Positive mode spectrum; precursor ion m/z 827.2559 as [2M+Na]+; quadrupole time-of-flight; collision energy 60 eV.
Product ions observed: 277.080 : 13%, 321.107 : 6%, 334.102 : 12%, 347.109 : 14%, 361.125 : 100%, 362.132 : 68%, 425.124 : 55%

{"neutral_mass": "402.1337", "formula": "C17H21F3N4O2S", "fragments": "347.109 C15H15F3N4NaO+", "smiles": "Cc1nn(-c2ccc(C(F)(F)F)cn2)c(C)c1CC(=O)NCC(C)S(C)=O"}
